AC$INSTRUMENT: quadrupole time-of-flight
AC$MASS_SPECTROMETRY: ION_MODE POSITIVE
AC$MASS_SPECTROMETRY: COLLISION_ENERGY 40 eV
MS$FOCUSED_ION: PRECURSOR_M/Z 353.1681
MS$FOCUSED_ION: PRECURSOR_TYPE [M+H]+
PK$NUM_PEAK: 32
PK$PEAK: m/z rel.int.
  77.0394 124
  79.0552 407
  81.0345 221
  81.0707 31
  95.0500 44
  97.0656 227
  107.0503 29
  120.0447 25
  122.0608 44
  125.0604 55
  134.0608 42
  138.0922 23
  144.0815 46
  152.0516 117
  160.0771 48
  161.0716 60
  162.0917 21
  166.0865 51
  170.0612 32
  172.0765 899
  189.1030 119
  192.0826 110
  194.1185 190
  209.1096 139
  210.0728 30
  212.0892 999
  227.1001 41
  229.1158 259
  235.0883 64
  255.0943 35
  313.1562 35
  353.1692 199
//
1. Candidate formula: C18H22F2N2O3
2. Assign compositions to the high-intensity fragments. 229.1158 C11H15F2N2O+, 212.0892 C11H12F2NO+, 97.0656 C6H9O+
3. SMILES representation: O=C(NC1CCN(c2ccccc2OC(F)F)C1)C1CC2CCC1O2
